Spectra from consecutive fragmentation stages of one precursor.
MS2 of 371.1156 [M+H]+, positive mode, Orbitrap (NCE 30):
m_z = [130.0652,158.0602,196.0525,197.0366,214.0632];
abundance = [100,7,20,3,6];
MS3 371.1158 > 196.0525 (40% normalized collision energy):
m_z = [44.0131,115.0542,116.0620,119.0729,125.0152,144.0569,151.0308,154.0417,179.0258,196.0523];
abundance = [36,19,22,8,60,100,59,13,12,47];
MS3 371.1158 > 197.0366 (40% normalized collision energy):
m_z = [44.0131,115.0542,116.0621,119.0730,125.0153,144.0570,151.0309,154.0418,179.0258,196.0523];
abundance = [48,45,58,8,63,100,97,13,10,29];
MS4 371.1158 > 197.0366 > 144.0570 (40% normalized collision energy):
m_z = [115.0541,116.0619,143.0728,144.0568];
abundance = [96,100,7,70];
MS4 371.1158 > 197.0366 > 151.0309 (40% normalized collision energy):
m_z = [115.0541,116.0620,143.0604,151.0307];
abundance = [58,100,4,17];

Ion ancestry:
C20H20ClN2O3+ -(C10H9NO2)-> C10H11ClNO+
C20H20ClN2O3+ -(C10H10N2O)-> C10H10ClO2+ -(ClH2O)-> C10H8O+
C20H20ClN2O3+ -(C10H10N2O)-> C10H10ClO2+ -(CH2O2)-> C9H8Cl+
Formula: C20H19ClN2O3
Class: Amino acids, peptides, and analogues
Smiles: O=C(O)CC(CNC(=O)Cc1c[nH]c2ccccc12)c1ccc(Cl)cc1
